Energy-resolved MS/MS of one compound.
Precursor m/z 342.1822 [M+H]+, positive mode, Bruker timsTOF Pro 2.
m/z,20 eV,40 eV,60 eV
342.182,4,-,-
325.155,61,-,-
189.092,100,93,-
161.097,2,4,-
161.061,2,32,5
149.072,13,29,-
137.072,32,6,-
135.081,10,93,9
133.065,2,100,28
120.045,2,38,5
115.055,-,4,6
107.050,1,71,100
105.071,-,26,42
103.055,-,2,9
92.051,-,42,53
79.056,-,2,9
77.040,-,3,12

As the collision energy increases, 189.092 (C12H13O2+) gives way to 107.050 (C7H7O+) as the dominant ion.
Q: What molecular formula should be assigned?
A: C19H23N3O3
Q: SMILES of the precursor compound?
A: O=C(N)C(CNC(=O)c1cccc(C)n1)Cc1ccc(OCC)cc1
Q: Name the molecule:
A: 2-[(4-ethoxyphenyl)methyl]-3-[(6-methylpyridin-2-yl)formamido]propanamide
